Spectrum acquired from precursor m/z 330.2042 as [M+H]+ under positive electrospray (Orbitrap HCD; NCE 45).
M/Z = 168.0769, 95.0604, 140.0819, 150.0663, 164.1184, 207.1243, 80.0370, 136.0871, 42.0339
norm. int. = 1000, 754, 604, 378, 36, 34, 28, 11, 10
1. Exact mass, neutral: 329.1964
2. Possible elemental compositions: C16H23N7O (+1.6 ppm), C15H27F4NO2 (-2.6 ppm), C14H28N5O2P (-3.5 ppm); 9 CHNOPSFCl formulas within 5 ppm
3. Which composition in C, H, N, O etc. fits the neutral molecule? C16H23N7O
4. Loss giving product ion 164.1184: C7H10N4O
5. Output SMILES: CCn1cnnc1C1CCCN(C(=O)c2cnc(N(C)C)cn2)C1
6. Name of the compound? 5-[3-(4-ethyl-4H-1,2,4-triazol-3-yl)piperidine-1-carbonyl]-N,N-dimethylpyrazin-2-amine
